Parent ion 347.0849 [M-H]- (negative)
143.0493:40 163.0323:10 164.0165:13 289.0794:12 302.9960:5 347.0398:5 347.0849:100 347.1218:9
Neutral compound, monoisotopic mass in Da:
348.0932
What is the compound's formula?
C20H16N2O2S
Structure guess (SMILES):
Cc1ccc2nc(NC(=O)COc3cccc4ccccc34)sc2c1
Which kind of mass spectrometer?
Orbitrap ID-X
Which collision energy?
NCE 20
